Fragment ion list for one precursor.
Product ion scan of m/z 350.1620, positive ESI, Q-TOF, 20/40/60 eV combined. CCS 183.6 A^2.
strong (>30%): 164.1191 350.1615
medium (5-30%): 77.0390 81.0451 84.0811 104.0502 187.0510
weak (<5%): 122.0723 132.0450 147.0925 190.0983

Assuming [M+H]+, subtracting the adduct gives 350.1620 - 1.0073 = 349.1547 Da for the neutral.
Taking C19H19N5O2 from the 55 candidates at 10 ppm (+2.4 ppm error, RDBE 13).
So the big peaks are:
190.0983 C10H12N3O+, loss of C9H8N2O
187.0510 C10H7N2O2+, loss of C9H13N3
164.1191 C9H14N3+, loss of C10H6N2O2
104.0502 C7H6N+, loss of C12H14N4O2
84.0811 C5H10N+, loss of C14H10N4O2; tetrahydropyridinium (piperidine type)
81.0451 C4H5N2+, loss of C15H15N3O2
77.0390 C6H5+, loss of C13H15N5O2; phenyl
It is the C19H19N5O2 compound drawn as O=C(c1nn(-c2ccccc2)cc1O)N1CCCCC1c1ncccn1.
